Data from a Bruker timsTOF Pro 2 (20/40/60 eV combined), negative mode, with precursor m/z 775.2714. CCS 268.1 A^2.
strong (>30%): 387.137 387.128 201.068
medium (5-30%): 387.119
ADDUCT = [2M-H]-
FORMULA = C21H19F3N2O2
